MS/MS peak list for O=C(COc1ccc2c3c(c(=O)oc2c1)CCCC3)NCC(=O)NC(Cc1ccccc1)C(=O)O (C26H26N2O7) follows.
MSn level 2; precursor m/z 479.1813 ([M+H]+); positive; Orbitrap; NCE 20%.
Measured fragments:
     Mass INTENSITY       Ion
-----------------------------
 120.0807       100   C8H10N+
 166.0862        54 C9H12NO2+
 314.1022        16 C17H16NO5+
 433.1756         6 C25H25N2O5+
 286.1073         3 C16H16NO4+
